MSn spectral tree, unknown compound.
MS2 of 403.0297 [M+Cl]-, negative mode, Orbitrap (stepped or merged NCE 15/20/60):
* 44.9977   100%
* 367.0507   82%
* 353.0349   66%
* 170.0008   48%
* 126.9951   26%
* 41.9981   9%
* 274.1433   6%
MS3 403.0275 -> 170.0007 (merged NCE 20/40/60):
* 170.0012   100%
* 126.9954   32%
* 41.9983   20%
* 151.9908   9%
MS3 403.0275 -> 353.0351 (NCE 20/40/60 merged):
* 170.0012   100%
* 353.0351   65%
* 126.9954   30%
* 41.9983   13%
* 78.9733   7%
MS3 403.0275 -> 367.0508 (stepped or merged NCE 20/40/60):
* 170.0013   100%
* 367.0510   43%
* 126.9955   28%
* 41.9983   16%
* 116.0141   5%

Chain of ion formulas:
C16H17Cl2N2O4S- -(C9H12ClNO2S)-> C7H5ClNO2-
C16H17Cl2N2O4S- -(CH3Cl)-> C15H14ClN2O4S-
C16H17Cl2N2O4S- -(ClH)-> C16H16ClN2O4S-
Suggest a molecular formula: C16H17ClN2O4S. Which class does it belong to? Benzenesulfonamides. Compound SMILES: COc1ccc(Cl)cc1C(=O)NCCc1ccc(S(N)(=O)=O)cc1.
